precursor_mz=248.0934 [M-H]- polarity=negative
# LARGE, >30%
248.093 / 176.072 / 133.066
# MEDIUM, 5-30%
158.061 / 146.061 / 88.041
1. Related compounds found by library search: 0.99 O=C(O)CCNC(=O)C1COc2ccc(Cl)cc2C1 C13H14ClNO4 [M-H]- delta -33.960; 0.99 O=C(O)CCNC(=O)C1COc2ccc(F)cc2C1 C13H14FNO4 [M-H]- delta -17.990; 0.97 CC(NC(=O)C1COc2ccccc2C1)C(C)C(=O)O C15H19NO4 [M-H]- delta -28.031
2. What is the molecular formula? C13H15NO4
3. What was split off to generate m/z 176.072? C3H4O2
4. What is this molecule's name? 3-[(3,4-dihydro-2H-1-benzopyran-3-yl)formamido]propanoic acid
5. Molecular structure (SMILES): O=C(O)CCNC(=O)C1COc2ccccc2C1
6. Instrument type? Bruker timsTOF Pro 2
7. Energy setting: 20 eV
